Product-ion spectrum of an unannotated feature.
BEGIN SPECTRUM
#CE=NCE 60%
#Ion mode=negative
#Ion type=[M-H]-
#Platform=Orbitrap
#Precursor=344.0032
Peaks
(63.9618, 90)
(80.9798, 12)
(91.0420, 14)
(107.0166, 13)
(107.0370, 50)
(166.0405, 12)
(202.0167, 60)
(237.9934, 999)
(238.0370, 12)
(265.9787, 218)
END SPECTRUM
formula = C13H13Cl2N3O2S
smiles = CC(C)S(=O)(=O)c1ccccc1Nc1nc(Cl)ncc1Cl
